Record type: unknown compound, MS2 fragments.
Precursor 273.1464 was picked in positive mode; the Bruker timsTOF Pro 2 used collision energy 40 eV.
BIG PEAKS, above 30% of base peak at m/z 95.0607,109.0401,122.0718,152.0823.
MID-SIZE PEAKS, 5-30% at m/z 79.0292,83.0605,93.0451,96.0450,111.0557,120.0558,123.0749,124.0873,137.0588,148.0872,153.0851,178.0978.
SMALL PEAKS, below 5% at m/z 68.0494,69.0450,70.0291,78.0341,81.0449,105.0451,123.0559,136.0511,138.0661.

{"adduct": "[M+H]+", "formula": "C13H16N6O", "smiles": "COc1ccnc(N2CCN(c3cnccn3)CC2)n1"}
